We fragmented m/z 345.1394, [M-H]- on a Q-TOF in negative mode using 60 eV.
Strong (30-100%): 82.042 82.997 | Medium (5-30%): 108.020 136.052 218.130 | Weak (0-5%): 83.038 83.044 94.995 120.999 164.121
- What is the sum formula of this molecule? C17H22N4O2S
- Please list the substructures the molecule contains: amide; thiophene; pyrazole
- Assigned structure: CC(NC(=O)c1cccs1)C(=O)Nc1ccnn1C1CCCCC1
